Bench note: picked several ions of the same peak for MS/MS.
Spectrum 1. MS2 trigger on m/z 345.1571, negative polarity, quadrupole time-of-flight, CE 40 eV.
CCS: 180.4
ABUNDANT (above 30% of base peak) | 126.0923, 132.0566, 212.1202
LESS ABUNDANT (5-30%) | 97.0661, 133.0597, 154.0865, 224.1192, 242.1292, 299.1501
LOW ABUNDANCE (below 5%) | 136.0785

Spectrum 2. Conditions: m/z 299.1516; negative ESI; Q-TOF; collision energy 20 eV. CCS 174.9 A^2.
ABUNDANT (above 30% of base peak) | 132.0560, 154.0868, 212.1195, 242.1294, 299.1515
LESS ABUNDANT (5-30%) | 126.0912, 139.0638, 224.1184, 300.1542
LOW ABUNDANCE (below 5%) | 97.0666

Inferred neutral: 300.1589 from 345.1571 as [M+HCOO]-, 300.1589 from 299.1516 as [M-H]-
Formula: C16H20N4O2
Fragments: from the [M+HCOO]- precursor, 212.1202 C13H14N3-, 136.0785 C8H10NO-, 132.0566 C7H6N3-, 126.0923 C7H12NO-, 97.0661 C6H9O-
Smiles: CNC(=O)C12CCOCC1CN(c1cc(C)ncc1C#N)C2
